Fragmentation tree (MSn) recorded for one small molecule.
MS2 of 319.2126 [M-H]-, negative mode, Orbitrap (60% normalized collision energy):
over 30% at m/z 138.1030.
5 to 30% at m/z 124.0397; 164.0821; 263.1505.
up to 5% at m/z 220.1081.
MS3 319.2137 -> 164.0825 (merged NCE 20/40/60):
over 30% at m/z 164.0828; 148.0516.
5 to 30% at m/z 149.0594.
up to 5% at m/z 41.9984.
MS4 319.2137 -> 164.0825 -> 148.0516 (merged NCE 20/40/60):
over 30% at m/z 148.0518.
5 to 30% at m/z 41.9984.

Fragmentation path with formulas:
C17H27N4O2- -(C9H17NO)-> C8H10N3O- -(CH4)-> C7H6N3O-
Formula: C17H28N4O2
Smiles: C(=O)(Nc1cc(C(C)(C)C)nn1C(C)(C)C)C1CC(=O)N(C)C1
